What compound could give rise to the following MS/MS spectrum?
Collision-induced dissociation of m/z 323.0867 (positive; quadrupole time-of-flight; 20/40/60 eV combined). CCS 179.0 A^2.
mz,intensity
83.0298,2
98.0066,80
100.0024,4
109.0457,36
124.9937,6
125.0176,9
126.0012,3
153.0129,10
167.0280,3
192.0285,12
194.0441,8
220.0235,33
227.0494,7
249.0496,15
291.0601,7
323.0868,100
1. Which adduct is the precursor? [M+H]+
2. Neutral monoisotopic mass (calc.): 322.0787
3. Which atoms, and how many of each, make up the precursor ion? C15H16FN2O3S+
4. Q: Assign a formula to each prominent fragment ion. 249.0496 C12H10FN2OS+, 220.0235 C11H7FNOS+, 194.0441 C10H9FNS+, 192.0285 C10H7FNS+, 109.0457 C7H6F+
5. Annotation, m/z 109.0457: C7H6F+
6. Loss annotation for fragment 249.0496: C3H6O2
7. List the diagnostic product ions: 109.0457 = fluorobenzyl
8. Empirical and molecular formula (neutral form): C15H15FN2O3S
9. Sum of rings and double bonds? 9
10. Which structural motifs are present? ester; amide; methoxy; benzene ring; thiazole; aryl fluoride
11. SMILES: COC(=O)CCNC(=O)c1cnc(Cc2ccc(F)cc2)s1
